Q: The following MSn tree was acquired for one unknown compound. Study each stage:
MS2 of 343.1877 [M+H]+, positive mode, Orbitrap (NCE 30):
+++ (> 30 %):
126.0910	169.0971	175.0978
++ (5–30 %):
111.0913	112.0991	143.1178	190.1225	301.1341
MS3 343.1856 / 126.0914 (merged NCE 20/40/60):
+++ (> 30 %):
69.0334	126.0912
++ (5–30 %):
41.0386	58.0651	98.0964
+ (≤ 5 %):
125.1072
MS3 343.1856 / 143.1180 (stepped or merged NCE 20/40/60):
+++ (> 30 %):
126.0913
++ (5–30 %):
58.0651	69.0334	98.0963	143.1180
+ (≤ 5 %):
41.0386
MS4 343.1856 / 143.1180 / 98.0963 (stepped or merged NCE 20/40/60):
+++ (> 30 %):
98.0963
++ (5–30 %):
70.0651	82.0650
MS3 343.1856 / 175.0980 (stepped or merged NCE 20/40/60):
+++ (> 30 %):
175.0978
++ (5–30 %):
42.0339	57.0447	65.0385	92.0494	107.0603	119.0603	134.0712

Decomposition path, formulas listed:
C17H23N6O2+, minus C10H11N5O gives C7H12NO+
C17H23N6O2+, minus C10H8N4O gives C7H15N2O+, minus CH3NO gives C6H12N+
C17H23N6O2+, minus C8H12N2O2 gives C9H11N4+
Question: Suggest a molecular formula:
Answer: C17H22N6O2
Question: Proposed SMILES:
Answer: Cc1nc(-c2cccc(NC(=O)NC(C)CN3CCCC3=O)c2)n[nH]1
